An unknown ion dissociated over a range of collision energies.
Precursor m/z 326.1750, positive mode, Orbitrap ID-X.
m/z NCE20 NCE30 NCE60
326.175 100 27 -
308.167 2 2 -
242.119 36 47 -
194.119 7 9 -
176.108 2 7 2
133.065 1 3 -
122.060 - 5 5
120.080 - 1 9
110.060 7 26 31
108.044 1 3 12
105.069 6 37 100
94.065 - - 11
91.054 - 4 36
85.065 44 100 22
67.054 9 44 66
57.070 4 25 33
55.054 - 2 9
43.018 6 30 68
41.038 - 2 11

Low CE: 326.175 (C20H24NO3+) most intense. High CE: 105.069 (C8H9+) most intense.
1. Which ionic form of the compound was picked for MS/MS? [M+H]+
2. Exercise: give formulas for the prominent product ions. 242.119 C15H16NO2+; 110.060 C6H8NO+; 108.044 C6H6NO+; 105.069 C8H9+; 94.065 C6H8N+; 91.054 C7H7+; 85.065 C5H9O+; 67.054 C5H7+
3. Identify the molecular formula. C20H23NO3
4. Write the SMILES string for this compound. O=C(CCc1ccccc1)Nc1ccc(OCC2CCCO2)cc1
